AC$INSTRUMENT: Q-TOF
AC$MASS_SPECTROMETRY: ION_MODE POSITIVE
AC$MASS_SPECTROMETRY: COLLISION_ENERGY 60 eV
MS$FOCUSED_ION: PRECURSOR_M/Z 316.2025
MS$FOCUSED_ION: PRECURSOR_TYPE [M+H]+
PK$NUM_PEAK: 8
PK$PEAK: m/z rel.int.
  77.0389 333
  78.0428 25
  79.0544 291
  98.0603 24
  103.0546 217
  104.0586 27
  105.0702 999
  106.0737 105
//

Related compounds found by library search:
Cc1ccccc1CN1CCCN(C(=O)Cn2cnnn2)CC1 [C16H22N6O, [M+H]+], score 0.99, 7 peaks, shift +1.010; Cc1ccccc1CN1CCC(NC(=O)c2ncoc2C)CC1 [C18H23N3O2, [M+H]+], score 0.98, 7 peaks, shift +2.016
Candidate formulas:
C10H27ClFN7O (+0.8 ppm), C18H25N3O2 (+1.7 ppm), C16H30NO3P (-3.5 ppm), C8H26FN9OS (-4.1 ppm), C11H22FN9O (+6.6 ppm); 18 CHNOPSFCl formulas within 10 ppm
State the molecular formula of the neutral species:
C18H25N3O2
Any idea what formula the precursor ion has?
C18H26N3O2+
Characteristic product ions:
77.0389 = phenyl
Give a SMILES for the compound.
Cc1cccc(CN2CCN(C(=O)C3CCCC(=O)N3)CC2)c1
